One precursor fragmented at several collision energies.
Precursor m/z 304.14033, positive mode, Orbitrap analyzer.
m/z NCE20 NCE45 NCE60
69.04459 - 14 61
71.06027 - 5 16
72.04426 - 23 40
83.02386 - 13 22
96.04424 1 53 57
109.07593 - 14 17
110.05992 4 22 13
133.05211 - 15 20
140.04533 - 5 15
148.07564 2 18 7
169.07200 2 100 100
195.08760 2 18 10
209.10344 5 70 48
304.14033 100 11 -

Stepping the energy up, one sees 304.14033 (C14H18N5O3+) lose its lead to 169.07200 (C6H9N4O2+).
Anyone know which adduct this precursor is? [M+H]+. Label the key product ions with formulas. 209.10344 C9H13N4O2+, 195.08760 C8H11N4O2+, 169.07200 C6H9N4O2+, 148.07564 C9H10NO+, 140.04533 C5H6N3O2+, 133.05211 C8H7NO+, 110.05992 C6H8NO+, 96.04424 C5H6NO+. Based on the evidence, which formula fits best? C14H17N5O3. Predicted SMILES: COc1nc(OC)nc(N2CC(COc3cccnc3)C2)n1.
